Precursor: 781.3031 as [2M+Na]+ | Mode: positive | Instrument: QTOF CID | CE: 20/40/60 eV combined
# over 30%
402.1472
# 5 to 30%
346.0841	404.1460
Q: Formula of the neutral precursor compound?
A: C18H25N3O4S
